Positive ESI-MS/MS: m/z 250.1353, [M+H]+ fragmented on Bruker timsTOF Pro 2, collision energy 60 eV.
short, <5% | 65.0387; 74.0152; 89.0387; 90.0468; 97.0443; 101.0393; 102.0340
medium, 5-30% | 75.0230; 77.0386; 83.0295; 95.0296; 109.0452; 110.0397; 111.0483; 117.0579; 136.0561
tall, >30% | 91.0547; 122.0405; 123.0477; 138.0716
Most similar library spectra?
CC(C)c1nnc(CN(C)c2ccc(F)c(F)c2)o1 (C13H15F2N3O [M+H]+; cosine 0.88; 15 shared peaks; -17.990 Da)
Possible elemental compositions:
C13H16FN3O (+1.1 ppm), C16H15N3 (+5.7 ppm), C8H16F5N3 (+6.4 ppm), C6H13F2N9 (+7.3 ppm), C8H19N5O2S (+8.3 ppm); 10 CHNOPSFCl formulas within 10 ppm
Proposed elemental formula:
C13H16FN3O
Assigned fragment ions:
123.0477 C7H6FN+; 122.0405 C7H5FN+; 91.0547 C7H7+
Neutral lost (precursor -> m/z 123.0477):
C6H11N2O
Write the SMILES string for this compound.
CC(C)c1nnc(CN(C)c2ccccc2F)o1
